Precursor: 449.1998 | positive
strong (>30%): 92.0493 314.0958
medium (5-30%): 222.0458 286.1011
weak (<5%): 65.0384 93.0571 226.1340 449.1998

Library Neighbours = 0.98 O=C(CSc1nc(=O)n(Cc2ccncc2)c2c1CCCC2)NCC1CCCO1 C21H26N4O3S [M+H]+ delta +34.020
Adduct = [M+H]+
Neutral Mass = 448.1933
Formula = C25H28N4O2S
Smiles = Cc1cc(C)c(NC(=O)CSc2nc(=O)n(Cc3ccncc3)c3c2CCCC3)c(C)c1
Instrument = Orbitrap ID-X
Collision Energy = merged NCE 15/20/60
